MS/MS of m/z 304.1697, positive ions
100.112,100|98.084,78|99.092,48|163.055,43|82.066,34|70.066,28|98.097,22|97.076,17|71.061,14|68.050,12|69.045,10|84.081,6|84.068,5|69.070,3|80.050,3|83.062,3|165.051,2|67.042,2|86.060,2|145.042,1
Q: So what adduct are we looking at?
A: [M+H]+
Q: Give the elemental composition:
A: C13H25N3O3S
Q: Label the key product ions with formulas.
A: 100.112 C6H14N+, 99.092 C5H11N2+, 98.084 C5H10N2+
Q: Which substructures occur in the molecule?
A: amide, sulfonamide, piperidine
Q: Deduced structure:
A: C1CN(C(C)=O)CCCN1S(=O)(=O)N1CCC(C)CC1
Q: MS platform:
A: Bruker timsTOF Pro 2
Q: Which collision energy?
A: 60 eV
Q: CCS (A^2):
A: 166.8
